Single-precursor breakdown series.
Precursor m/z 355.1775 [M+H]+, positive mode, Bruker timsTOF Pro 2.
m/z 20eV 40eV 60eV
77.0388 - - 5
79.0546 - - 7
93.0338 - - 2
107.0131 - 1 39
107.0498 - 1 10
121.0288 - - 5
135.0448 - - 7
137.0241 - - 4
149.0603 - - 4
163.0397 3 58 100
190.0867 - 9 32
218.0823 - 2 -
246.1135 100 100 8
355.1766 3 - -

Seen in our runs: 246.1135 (C14H16NO3+) tops the low-energy scan, 163.0397 (C9H7O3+) tops the high-energy scan.
{"fragments": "246.1135 C14H16NO3+, 190.0867 C11H12NO2+, 163.0397 C9H7O3+, 107.0131 C6H3O2+", "formula": "C19H22N4O3", "smiles": "O=C(c1cccc2c1OCCO2)N1CCCC1Cn1cc(C2CC2)nn1"}
